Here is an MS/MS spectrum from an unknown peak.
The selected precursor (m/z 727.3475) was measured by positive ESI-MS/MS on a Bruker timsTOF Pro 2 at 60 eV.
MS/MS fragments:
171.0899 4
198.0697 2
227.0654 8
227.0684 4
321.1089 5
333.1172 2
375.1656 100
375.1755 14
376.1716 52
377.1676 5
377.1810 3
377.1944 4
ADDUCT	[2M+Na]+
FORMULA	C21H24N2O3
RDBE	11
NAME	2-(cyclopropylmethoxy)-4-methoxy-N-{[1-(pyridin-2-yl)cyclopropyl]methyl}benzamide
SMILES	COc1ccc(C(=O)NCC2(c3ccccn3)CC2)c(OCC2CC2)c1
